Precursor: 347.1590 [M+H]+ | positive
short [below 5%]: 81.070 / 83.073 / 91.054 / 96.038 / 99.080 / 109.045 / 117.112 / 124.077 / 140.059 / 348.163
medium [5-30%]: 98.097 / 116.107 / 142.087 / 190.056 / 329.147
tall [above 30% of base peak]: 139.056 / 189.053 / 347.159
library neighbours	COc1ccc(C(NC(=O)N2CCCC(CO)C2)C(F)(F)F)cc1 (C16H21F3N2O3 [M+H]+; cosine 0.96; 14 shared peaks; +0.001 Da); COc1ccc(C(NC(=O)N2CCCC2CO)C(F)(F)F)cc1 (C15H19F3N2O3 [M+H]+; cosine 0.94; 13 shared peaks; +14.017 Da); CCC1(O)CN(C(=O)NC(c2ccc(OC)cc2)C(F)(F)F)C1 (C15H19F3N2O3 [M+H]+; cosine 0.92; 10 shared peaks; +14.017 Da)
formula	C16H21F3N2O3
fragments	329.147 C16H20F3N2O2+, 189.053 C9H8F3O+, 142.087 C7H12NO2+, 116.107 C6H14NO+, 98.097 C6H12N+
neutral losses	H2O (water) to 329.147
smiles	COc1ccc(C(NC(=O)N2CCC(C(C)O)C2)C(F)(F)F)cc1
instrument	Bruker timsTOF Pro 2
collision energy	stepped 20/40/60 eV
ccs	258.0
